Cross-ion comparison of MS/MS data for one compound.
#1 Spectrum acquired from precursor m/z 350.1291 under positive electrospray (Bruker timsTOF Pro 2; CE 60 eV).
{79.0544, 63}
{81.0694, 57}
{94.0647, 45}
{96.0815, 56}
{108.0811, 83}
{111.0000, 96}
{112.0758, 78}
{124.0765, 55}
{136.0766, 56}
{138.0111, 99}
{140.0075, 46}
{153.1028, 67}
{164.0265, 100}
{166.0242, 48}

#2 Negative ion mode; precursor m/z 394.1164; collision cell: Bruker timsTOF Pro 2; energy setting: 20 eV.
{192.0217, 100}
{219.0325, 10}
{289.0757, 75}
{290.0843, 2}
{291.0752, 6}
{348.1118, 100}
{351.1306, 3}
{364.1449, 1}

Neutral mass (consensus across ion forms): 349.1218 from 350.1291 as [M+H]+, 349.1182 from 394.1164 as [M+HCOO]-
What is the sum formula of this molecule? C17H20ClN3O3
Main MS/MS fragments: from the [M+HCOO]- precursor, 348.1118 C17H19ClN3O3-; 289.0757 C15H14ClN2O2-; 219.0325 C11H8ClN2O-; 192.0217 C10H7ClNO-
What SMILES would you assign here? NC(=O)CC1(O)CCCN(Cc2cc(-c3ccc(Cl)cc3)no2)C1
Name: 2-(1-{[3-(4-chlorophenyl)-1,2-oxazol-5-yl]methyl}-3-hydroxypiperidin-3-yl)acetamide
